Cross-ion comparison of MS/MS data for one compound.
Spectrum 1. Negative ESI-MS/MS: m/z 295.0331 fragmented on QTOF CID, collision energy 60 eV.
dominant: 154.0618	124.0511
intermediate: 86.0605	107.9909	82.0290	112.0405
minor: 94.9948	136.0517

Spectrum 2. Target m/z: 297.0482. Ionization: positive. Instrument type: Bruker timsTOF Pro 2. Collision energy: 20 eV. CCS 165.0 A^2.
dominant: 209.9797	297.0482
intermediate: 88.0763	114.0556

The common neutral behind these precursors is 296.0404 from 295.0331 as [M-H]-; 296.0409 from 297.0482 as [M+H]+.
{"formula": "C11H12N4O2S2", "fragments": "from the [M+H]+ precursor, 209.9797 C7H4N3OS2+, 114.0556 C5H8NO2+, 88.0763 C4H10NO+", "smiles": "O=C(Nc1nnc(-c2ccsc2)s1)N1CCOCC1"}
